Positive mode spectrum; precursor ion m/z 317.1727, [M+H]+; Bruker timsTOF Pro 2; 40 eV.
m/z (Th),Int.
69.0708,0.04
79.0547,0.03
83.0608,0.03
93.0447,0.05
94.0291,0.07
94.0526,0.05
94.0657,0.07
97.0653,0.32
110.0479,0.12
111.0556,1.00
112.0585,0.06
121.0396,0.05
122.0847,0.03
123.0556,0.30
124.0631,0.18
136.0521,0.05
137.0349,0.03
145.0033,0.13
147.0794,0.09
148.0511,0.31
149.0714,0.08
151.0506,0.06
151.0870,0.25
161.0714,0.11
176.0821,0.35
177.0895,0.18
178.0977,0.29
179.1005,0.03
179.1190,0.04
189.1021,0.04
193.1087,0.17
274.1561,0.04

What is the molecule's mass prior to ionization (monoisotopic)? 316.1648
Which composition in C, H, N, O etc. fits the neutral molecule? C15H20N6O2
Identify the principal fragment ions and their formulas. 161.0714 C9H9N2O+, 151.0870 C8H11N2O+, 123.0556 C6H7N2O+, 111.0556 C5H7N2O+, 97.0653 C6H9O+
Any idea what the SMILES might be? CC1(C)CC1C(=O)Nc1ncccc1OCCCc1nn[nH]n1
